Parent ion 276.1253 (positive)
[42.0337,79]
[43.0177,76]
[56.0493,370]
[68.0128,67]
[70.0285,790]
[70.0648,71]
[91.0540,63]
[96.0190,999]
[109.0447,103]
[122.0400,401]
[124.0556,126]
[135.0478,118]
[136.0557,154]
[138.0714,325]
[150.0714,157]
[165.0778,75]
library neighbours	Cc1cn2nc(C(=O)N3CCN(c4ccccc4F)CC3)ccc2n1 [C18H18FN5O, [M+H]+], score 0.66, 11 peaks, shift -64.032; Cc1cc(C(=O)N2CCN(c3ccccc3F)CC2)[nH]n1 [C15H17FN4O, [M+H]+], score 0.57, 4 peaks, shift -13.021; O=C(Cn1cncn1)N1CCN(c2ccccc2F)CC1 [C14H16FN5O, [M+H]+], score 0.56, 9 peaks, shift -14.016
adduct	[M+H]+
candidate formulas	C9H19F2NO6 (-0.1 ppm), C13H14FN5O (-0.8 ppm), C13H22FNS2 (+0.9 ppm), C12H21NO4S (-4.0 ppm); 10 CHNOPSFCl formulas within 5 ppm
formula	C13H14FN5O
diagnostic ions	109.0447 = fluorobenzyl
rdbe	9
groups	amide, aniline nitrogen, benzene ring, piperazine, aryl fluoride
smiles	n1[nH]ncc1C(=O)N1CCN(c2ccc(F)cc2)CC1
name	1-(4-fluorophenyl)-4-(1H-1,2,3-triazole-4-carbonyl)piperazine
instrument	Orbitrap ID-X
collision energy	NCE 60
